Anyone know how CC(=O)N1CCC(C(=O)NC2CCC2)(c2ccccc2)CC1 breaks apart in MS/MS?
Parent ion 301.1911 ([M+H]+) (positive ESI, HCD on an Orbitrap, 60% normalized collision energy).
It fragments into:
S (above 30% of base peak) at m/z 42.0337 [C2H4N+], 43.0177 [C2H3O+], 56.0493 [C3H6N+], 72.0441 [C3H6NO+], 128.0620 [C10H8+], 131.0854 [C10H11+], 143.0855 [C11H11+], 160.1121 [C11H14N+].
M (5-30%) at m/z 91.0540 [C7H7+], 115.0541 [C9H7+], 202.1231 [C13H16NO+].
W (below 5%) at m/z 105.0696 [C8H9+], 117.0698 [C9H9+], 141.0699 [C11H9+], 145.0647 [C10H9O+], 155.0603.
